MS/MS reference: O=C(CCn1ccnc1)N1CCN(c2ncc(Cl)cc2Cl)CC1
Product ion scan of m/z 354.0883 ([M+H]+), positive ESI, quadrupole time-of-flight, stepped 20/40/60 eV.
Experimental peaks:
145.9562:17[C5H2Cl2N+] 186.9831:8[C7H5Cl2N2+] 188.9985:33[C7H7Cl2N2+] 215.0143:38[C9H9Cl2N2+] 216.0099:34[C8H8Cl2N3+] 258.0203:27[C10H10Cl2N3O+] 286.0516:87[C12H14Cl2N3O+] 354.0892:100[C15H18Cl2N5O+]
CCS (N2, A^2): 185.3
